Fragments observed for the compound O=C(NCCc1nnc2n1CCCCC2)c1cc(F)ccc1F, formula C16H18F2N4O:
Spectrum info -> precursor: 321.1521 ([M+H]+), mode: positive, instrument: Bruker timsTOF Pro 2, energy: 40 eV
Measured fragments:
108.0561:28 109.0639:26 122.0722:98 141.0155:53 164.1192:999
